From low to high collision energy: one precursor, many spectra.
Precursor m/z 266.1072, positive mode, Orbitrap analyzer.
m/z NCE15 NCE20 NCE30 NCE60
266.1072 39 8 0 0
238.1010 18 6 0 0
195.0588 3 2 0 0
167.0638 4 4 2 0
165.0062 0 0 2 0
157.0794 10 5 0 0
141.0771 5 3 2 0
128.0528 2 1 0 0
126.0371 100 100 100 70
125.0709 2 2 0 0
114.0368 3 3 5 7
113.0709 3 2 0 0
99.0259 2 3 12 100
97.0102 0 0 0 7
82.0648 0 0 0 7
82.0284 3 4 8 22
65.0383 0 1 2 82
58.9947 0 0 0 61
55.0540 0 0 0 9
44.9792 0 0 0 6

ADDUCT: [M+H]+
FRAGMENTS: 126.0371 C6H8NS+
FORMULA: C11H15N5OS
SMILES: CCc1cnc(CN(C)C(=O)c2cnnn2C)s1
